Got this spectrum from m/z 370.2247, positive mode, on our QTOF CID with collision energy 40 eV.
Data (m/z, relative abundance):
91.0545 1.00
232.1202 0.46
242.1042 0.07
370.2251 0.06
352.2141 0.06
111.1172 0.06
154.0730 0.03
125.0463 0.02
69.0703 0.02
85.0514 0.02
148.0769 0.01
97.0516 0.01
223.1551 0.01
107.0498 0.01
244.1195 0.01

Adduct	[M+H]+
Formula	C20H27N5O2
Smiles	CC1(C)CCCC(C(=O)Nc2ncn(CC(=O)NCc3ccccc3)n2)C1
